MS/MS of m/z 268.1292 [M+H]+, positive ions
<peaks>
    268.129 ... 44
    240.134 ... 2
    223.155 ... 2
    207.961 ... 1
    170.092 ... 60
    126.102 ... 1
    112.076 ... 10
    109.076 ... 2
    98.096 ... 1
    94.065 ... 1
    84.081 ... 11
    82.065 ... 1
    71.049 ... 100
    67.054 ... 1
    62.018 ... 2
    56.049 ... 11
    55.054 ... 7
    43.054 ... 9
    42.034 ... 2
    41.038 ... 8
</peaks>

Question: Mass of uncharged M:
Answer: 267.1219
Question: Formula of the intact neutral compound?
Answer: C12H17N3O4
Question: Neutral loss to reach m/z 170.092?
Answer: C5H6O2
Question: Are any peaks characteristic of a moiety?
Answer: 84.081 = tetrahydropyridinium (piperidine type)
Question: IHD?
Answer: 6
Question: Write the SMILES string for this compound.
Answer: O=C(C1CCCO1)N1CCC(c2n[nH]c(=O)o2)CC1
Question: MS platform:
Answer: Orbitrap ID-X, MSn scans merged into one pseudo-MS2
Question: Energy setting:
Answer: NCE 20/30/40/60 merged
